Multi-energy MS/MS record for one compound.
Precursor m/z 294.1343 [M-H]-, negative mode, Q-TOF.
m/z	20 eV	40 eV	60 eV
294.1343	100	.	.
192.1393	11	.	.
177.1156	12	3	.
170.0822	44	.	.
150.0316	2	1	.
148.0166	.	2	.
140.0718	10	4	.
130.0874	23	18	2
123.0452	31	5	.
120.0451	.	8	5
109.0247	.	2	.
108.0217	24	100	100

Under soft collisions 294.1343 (C15H20NO5-) leads; under hard collisions 108.0217 (C6H4O2-) leads.
fragments	192.1393 C12H18NO-; 170.0822 C8H12NO3-; 140.0718 C7H10NO2-; 130.0874 C6H12NO2-; 123.0452 C7H7O2-; 108.0217 C6H4O2-
formula	C15H21NO5
smiles	COc1ccc(OCC(=O)NC(CC(C)C)C(=O)O)cc1
